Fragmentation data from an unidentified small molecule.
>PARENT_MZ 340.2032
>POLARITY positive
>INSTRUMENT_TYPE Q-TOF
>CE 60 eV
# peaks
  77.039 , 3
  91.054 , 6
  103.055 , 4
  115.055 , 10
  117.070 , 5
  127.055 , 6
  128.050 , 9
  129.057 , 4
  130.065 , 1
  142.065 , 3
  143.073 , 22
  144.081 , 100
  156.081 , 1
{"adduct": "[M+H]+", "precursor_ion": "C20H26N3O2+", "fragments": "144.081 C10H10N+; 143.073 C10H9N+; 115.055 C9H7+", "formula": "C20H25N3O2", "groups": "amide, benzene ring, indole, piperidine", "smiles": "C1CC(C(=O)NC2CC2)CN(C(=O)Cn2cc(C)c3ccccc32)C1", "name": "N-cyclopropyl-1-[2-(3-methyl-1H-indol-1-yl)acetyl]piperidine-3-carboxamide"}
